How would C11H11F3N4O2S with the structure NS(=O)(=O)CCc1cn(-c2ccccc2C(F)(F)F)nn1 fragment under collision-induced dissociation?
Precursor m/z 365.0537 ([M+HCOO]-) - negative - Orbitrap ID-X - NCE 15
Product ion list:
44.998, 5 | 79.981, 15 [H2NO2S-] | 213.064, 2 | 291.041, 100 | 319.048, 61 [C11H10F3N4O2S-]
